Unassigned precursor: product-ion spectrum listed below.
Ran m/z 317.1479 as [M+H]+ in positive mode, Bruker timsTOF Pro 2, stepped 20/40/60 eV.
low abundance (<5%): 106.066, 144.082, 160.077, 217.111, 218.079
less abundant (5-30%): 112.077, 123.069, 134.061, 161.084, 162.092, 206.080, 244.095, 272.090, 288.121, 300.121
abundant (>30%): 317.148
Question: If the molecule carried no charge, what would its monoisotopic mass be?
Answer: 316.1399
Question: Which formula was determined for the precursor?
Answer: C15H20F3N2O2+
Question: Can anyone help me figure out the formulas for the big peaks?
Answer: 300.121 C15H17F3NO2+, 288.121 C14H17F3NO2+, 272.090 C13H13F3NO2+, 244.095 C12H13F3NO+, 206.080 C9H11F3NO+, 162.092 C10H12NO+, 161.084 C10H11NO+, 112.077 C6H10NO+
Question: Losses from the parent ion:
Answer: H3N (ammonia) to 300.121
Question: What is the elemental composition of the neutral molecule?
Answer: C15H19F3N2O2
Question: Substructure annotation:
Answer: lactam; aniline nitrogen; benzene ring; trifluoromethyl
Question: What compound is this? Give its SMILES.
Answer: Cc1ccc(NC2CCNC(=O)CC2)c(OCC(F)(F)F)c1
